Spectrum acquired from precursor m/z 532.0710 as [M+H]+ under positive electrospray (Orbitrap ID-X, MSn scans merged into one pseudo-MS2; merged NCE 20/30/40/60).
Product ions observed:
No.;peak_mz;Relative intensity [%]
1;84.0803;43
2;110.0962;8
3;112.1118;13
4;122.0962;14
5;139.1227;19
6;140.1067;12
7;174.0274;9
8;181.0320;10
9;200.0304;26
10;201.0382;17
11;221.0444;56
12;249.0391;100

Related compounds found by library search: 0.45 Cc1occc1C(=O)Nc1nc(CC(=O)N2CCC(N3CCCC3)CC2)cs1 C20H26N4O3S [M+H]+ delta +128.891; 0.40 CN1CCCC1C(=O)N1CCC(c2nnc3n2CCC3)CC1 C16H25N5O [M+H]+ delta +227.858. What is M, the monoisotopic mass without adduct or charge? 531.0631. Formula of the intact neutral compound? C21H21F3IN3O2. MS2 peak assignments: 249.0391 C13H6F3NO+; 221.0444 C12H6F3N+; 84.0803 C5H10N+. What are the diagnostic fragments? 84.0803 = tetrahydropyridinium (piperidine type). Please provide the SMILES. O=C(c1ccc(F)c(F)c1Nc1ccc(I)cc1F)N1CC(O)(C2CCCCN2)C1. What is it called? Cobimetinib.
